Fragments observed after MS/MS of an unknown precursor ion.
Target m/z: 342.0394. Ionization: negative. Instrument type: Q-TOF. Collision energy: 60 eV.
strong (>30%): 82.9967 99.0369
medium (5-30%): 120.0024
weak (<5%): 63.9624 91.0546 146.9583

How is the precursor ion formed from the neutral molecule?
[M-H]-
Candidate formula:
C13H14FN3O3S2
What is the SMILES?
Cc1[nH]nc(C(=O)NC2CC(C)S(=O)(=O)c3sccc32)c1F
